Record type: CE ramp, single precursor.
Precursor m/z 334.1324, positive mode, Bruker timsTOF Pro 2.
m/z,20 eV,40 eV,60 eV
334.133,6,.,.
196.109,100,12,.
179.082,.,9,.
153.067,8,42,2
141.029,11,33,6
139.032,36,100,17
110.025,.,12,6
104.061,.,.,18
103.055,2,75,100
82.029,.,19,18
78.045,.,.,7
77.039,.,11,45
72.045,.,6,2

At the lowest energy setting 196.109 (C9H14N3O2+) is the base peak; at the highest, 103.055 (C8H7+) is.
{"adduct": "[M+H]+", "fragments": "196.109 C9H14N3O2+, 153.067 C7H9N2O2+, 139.032 C8H8Cl+, 110.025 C5H4NO2+, 103.055 C8H7+, 82.029 C4H4NO+, 77.039 C6H5+", "formula": "C17H20ClN3O2", "smiles": "Cc1cc(C(=O)N2CCN(C(C)c3cccc(Cl)c3)CC2)on1"}
